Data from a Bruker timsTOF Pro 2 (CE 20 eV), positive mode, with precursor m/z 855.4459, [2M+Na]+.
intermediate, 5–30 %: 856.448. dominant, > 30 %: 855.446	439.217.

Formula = C24H30F2N2O2
Rdbe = 10
